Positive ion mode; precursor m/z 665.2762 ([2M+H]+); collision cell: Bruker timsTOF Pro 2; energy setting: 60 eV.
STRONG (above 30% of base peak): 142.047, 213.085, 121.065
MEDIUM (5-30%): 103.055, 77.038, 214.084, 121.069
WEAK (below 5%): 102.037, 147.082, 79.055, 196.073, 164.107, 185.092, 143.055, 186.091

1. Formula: C18H18F2N2O2
2. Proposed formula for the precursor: C36H37F4N4O4+
3. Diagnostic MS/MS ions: 77.038 = phenyl
4. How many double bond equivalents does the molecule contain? 10
5. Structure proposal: OCC(NC1CCN(c2c(F)cccc2F)C1=O)c1ccccc1
